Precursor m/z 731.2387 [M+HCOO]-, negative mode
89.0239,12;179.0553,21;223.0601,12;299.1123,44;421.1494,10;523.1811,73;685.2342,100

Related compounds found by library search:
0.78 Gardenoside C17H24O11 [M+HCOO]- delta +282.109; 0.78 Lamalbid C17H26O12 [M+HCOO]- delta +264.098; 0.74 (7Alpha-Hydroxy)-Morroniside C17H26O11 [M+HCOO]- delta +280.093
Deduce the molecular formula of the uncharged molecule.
C31H42O17
What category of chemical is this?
Lipids and lipid-like molecules / Saccharolipids
Known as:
Nuezhenide
Structure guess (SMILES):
CC=C1C(OC2OC(CO)C(O)C(O)C2O)OC=C(C(=O)OC)C1CC(=O)OCC1OC(OCCc2ccc(O)cc2)C(O)C(O)C1O
Known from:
Ligustrum lucidum, Ligustrum japonicum, Syringa vulgaris, among others
Instrument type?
Orbitrap ID-X
Collision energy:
15% (normalized)
